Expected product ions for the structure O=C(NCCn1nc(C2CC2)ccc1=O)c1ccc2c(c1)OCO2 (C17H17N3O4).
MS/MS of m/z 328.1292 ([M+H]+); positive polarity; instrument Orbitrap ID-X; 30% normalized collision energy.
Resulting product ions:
328.1277 , 0.03 (C17H18N3O4+)
192.0655 , 0.51 (C10H10NO3+)
175.0366 , 0.03
163.0865 , 0.14 (C9H11N2O+)
149.0232 , 1.00 (C8H5O3+)
